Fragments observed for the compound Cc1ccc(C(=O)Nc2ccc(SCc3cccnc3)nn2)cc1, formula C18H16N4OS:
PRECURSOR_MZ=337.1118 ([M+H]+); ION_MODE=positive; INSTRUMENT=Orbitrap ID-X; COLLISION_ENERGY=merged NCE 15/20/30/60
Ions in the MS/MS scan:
strong: m/z 119.0487, 337.1114
medium: m/z 91.0538, 109.0644, 119.0595
weak: m/z 65.0383, 92.0491, 124.0211
